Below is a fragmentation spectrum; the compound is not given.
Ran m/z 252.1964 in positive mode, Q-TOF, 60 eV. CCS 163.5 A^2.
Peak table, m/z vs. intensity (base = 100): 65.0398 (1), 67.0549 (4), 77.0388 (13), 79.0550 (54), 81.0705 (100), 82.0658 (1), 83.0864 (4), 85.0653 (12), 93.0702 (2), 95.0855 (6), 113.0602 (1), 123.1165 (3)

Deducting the [M+H]+ adduct from the precursor gives 252.1964 - 1.0073 = 251.1891 Da.
Mass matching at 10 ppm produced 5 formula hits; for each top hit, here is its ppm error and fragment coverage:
C8H25N7S -0.4 ppm, 8%
C12H26FNO3 -2.2 ppm, 28%
C15H25NO2 +2.4 ppm, 100%
C10H26ClN5 +5.8 ppm, 0%
C8H22FN7O +8.5 ppm, 35%
Checked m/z 123.1165 again - fits C9H15+ under C15H25NO2, nothing fits under C8H22FN7O.
Selected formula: C15H25NO2 (error +2.4 ppm, RDBE 4).
What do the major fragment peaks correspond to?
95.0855 C7H11+, loss of C8H15NO2
85.0653 C5H9O+, loss of C10H17NO
83.0864 C6H11+, loss of C9H15NO2
81.0705 C6H9+, loss of C9H17NO2
79.0550 C6H7+, loss of C9H19NO2
77.0388 C6H5+, loss of C9H21NO2
67.0549 C5H7+, loss of C10H19NO2
Explained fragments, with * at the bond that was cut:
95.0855 *C(*)C1CCCCC1
85.0653 *C1CCCOC1
83.0864 *C1CCCCC1
81.0705 *C1CCCCC1
These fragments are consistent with N-(2-cyclohexylcyclopropyl)oxane-3-carboxamide, C15H25NO2 (O=C(NC1CC1C1CCCCC1)C1CCCOC1).
